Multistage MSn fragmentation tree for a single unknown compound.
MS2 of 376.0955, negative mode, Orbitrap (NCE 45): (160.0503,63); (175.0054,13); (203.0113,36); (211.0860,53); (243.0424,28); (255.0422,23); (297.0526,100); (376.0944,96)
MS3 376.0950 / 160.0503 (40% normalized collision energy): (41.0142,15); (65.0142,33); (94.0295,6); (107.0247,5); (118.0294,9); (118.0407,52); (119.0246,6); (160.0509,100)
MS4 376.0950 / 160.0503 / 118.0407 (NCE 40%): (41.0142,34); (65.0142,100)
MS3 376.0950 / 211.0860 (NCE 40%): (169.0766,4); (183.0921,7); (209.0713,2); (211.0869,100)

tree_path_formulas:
C20H15ClN5O-, minus C9H6ClO gives C11H9N5-
ADDUCT	[M-H]-
FORMULA	C20H16ClN5O
SMILES	O=C1CCCC2=C1C(c1ccccc1Cl)N1NC(c3ccncc3)=NC1=N2
